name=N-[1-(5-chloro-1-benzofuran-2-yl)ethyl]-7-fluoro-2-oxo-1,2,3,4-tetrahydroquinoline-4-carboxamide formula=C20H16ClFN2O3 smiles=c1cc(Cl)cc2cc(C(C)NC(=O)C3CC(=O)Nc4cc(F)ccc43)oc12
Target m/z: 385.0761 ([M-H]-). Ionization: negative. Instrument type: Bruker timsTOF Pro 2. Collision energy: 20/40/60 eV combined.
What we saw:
major | 385.0765 [C20H15ClFN2O3-]; 164.0520 [C9H7FNO-]
moderate | 342.0711 [C19H14ClFNO2-]; 194.0380 [C10H9ClNO-]; 162.0361 [C9H5FNO-]; 150.9958 [C8H4ClO-]; 146.0419 [C9H5FN-]; 134.0413 [C8H5FN-]
